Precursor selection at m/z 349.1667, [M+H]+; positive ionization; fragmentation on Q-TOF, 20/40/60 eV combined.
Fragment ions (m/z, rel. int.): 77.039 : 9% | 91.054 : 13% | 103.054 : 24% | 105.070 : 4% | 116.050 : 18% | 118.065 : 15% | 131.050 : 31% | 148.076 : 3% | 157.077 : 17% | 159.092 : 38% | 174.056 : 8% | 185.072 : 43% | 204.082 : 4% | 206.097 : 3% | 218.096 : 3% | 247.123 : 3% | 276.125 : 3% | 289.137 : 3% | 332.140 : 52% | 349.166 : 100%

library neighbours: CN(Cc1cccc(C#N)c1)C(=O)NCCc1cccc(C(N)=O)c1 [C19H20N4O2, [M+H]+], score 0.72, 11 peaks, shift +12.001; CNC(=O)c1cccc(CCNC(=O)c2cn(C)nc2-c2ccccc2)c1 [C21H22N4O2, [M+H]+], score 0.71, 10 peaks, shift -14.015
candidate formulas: C17H21FN4O3 (-1.0 ppm), C20H20N4O2 (+2.3 ppm), C19H25ClN2O2 (-3.0 ppm), C17H24N4O2S (-7.4 ppm); 61 CHNOPSFCl formulas within 10 ppm
formula: C20H20N4O2
fragments: 332.140 C20H18N3O2+; 185.072 C11H9N2O+; 159.092 C10H11N2+; 131.050 C9H7O+; 103.054 C8H7+
diagnostic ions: 91.054 = benzyl/tropylium; 77.039 = phenyl
rdbe: 13
smiles: Cc1ncc(C(=O)NCCc2cccc(C(N)=O)c2)n1-c1ccccc1
